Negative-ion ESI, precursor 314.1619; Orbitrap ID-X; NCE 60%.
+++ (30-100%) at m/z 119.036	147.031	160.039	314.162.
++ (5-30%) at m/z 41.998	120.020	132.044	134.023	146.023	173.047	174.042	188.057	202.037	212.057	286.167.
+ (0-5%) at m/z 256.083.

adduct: [M-H]-
formula: C16H21N5O2
smiles: CC(C)(C)C1CCN(C(=O)c2nc3cncnc3[nH]c2=O)CC1
